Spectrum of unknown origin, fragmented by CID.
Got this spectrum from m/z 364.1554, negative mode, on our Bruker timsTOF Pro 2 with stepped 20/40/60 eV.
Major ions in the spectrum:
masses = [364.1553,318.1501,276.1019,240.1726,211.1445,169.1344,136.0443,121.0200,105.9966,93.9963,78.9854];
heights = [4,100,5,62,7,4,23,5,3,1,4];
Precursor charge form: [M+HCOO]-
What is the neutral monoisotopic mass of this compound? 319.1566
Losses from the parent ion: CH2O2 (formic acid from the adduct) to 318.1501
Best-fit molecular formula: C13H25N3O4S
What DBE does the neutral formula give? 3
Moieties: amide, lactam, sulfonamide
Top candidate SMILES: CC(C)N(CCCNC(=O)C1CCC(=O)NC1)S(C)(=O)=O
